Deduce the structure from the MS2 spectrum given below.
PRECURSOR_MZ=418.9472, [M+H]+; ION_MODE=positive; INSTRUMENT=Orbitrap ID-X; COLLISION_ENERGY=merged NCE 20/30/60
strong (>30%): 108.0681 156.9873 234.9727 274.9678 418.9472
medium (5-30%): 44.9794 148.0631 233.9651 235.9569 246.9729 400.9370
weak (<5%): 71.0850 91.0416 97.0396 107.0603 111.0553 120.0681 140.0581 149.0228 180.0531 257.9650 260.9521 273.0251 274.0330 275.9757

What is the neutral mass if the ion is [M+H]+? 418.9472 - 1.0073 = 417.9399 Da.
Elemental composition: C14H12ClIN2OS, -1.0 ppm, RDBE 9.
Annotated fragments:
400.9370 C14H11ClIN2S+, loss of water (H2O)
274.9678 C8H8IN2O+, loss of C6H5ClS
156.9873 C7H6ClS+, loss of C7H7IN2O
148.0631 C8H8N2O+, loss of C6H5ClIS
108.0681 C6H8N2+, loss of C8H5ClIOS
91.0416 C6H5N+, loss of C8H8ClINOS
44.9794 CHS+, loss of C13H12ClIN2O
Substructures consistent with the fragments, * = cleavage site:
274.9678 *CC(=O)Nc1ncc(I)cc1C
156.9873 *CSc1ccc(Cl)cc1
148.0631 *CC(=O)Nc1ncc(*)cc1C
108.0681 *Nc1ncc(*)cc1C
Structure: Cc1cc(I)cnc1NC(=O)CSc1ccc(Cl)cc1 (C14H12ClIN2OS).
